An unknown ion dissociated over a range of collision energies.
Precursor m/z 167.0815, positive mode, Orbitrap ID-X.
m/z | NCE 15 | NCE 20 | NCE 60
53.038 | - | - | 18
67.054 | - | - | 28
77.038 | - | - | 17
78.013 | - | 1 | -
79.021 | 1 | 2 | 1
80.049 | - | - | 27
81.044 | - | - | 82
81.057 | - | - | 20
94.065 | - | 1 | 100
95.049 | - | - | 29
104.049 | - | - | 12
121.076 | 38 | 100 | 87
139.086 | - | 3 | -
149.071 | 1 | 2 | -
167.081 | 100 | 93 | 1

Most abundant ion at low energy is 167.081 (C8H11N2O2+); at high energy it is 94.065 (C6H8N+).
{"adduct": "[M+H]+", "formula": "C8H10N2O2", "smiles": "O=C(O)C1CCc2cn[nH]c2C1"}
